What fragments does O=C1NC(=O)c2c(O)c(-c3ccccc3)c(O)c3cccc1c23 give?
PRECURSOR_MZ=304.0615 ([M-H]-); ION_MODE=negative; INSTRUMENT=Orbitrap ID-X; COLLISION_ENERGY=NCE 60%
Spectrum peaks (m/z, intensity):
strong (>30%): 214.066 216.082 242.061 260.071 304.061
medium (5-30%): 41.998 117.034 230.061 258.056 286.051
weak (<5%): 221.061 233.061
